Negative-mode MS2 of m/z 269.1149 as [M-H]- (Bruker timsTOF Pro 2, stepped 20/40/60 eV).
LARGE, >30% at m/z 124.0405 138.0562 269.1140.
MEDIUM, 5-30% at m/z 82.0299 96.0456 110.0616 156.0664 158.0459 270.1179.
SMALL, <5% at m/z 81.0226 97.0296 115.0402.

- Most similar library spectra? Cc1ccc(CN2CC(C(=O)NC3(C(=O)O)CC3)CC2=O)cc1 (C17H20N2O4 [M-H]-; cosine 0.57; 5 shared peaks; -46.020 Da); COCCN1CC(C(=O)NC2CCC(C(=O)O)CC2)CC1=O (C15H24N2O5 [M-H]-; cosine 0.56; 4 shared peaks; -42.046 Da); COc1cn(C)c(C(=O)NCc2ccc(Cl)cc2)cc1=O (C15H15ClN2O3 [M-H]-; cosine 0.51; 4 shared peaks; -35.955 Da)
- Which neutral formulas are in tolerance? C12H18N2O5 (+2.2 ppm), C10H23O6P (-3.9 ppm), C11H19N4O2P (-8.8 ppm); 22 CHNOPSFCl formulas within 10 ppm
- Give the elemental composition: C12H18N2O5
- Suggested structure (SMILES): COCCC(NC(=O)c1cc(C(C)C)no1)C(=O)O
